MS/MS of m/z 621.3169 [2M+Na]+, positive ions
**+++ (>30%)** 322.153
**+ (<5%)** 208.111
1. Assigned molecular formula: C17H21N3O2
2. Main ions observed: 322.153 C17H21N3NaO2+
3. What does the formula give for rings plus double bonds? 9
4. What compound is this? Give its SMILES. COc1ccc(C2CCCN2C(=O)Cn2cc(C)cn2)cc1
5. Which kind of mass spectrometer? Bruker timsTOF Pro 2
6. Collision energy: 20/40/60 eV combined
7. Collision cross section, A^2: 246.9
